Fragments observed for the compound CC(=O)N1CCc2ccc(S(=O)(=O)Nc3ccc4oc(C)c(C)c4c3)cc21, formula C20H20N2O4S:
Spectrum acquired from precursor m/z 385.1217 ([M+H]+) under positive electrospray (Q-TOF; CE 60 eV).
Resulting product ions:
80.014[11], 91.055[9] C7H7+,
105.071[15] C8H9+, 115.055[46] C9H7+,
117.058[38] C8H7N+, 118.065[21] C8H8N+,
130.066[9] C9H8N+, 132.081[35] C9H10N+,
146.061[100] C9H8NO+, 159.068[9] C10H9NO+,
160.076[100] C10H10NO+, 161.084[84] C10H11NO+
CCS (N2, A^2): 186.6
